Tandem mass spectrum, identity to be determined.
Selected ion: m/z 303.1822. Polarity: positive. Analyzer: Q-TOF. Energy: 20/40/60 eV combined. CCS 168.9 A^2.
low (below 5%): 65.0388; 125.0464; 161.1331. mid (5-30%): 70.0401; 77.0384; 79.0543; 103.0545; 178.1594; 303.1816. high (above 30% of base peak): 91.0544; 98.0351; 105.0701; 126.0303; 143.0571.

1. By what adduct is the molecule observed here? [M+H]+
2. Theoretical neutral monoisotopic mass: 302.1743
3. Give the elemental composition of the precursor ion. C16H23N4O2+
4. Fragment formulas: 143.0571 C4H7N4O2+, 126.0303 C4H4N3O2+, 105.0701 C8H9+, 103.0545 C8H7+, 98.0351 C3H4N3O+, 91.0544 C7H7+, 79.0543 C6H7+, 77.0384 C6H5+
5. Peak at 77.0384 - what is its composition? C6H5+
6. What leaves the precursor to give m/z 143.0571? C12H16
7. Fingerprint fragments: 91.0544 = benzyl/tropylium, 77.0384 = phenyl
8. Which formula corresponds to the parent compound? C16H22N4O2
9. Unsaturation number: 8
10. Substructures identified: amide, benzene ring
11. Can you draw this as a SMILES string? CC(C)(C)C(Cc1ccccc1)NC(=O)Cn1cn[nH]c1=O
